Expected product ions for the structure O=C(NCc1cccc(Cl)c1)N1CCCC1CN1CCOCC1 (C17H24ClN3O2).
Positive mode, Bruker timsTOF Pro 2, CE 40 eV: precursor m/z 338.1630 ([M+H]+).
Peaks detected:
'84.0812': 100 (C5H10N+)
'251.0948': 50 (C13H16ClN2O+)
'125.0157': 34 (C7H6Cl+)
'171.1496': 9 (C9H19N2O+)
'197.1291': 4 (C10H17N2O2+)
'112.0761': 3 (C6H10NO+)
'169.1337': 2 (C9H17N2O+)
CCS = 176.7
